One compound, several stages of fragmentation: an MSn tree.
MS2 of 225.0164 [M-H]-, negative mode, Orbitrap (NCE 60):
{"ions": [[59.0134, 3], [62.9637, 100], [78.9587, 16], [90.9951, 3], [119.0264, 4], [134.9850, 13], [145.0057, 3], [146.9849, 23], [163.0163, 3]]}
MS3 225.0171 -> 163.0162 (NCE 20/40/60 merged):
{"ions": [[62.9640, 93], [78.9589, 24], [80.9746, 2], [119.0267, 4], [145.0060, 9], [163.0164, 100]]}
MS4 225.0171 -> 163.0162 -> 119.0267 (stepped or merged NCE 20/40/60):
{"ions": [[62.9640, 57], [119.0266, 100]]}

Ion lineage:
C6H10O7P- -(CH2O3)-> C5H8O4P- -(CO2)-> C4H8O2P-
formula: C6H11O7P
class: Carboxylic acids and derivatives / Dicarboxylic acids and derivatives
name: 2-(phosphonomethyl)pentanedioic acid
smiles: O=C(O)CCC(CP(=O)(O)O)C(=O)O
